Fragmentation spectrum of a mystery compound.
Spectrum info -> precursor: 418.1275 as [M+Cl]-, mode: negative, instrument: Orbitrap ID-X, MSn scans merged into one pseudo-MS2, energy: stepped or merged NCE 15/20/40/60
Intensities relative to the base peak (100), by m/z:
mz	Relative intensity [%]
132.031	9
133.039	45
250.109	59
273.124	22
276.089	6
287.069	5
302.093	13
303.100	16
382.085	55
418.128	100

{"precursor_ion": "C19H21ClN5O4-", "formula": "C19H21N5O4", "class": "Nucleosides, nucleotides, and analogues > Purine nucleosides", "smiles": "OCC1OC(n2cnc3c(NC4CCc5ccccc54)ncnc32)C(O)C1O"}
